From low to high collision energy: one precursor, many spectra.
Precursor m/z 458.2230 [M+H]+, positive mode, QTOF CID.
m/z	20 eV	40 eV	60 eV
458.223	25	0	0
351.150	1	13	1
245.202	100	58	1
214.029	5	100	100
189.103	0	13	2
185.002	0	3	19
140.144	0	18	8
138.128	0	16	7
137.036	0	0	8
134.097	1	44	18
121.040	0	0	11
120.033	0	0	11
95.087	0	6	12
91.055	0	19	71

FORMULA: C23H31N5O3S
SMILES: CNS(=O)(=O)c1ccc(NC(=O)N2CCN(Cc3ccccc3)C3(CCCCC3)C2)nc1
NAME: 1-benzyl-N-[5-(methylsulfamoyl)pyridin-2-yl]-1,4-diazaspiro[5.5]undecane-4-carboxamide
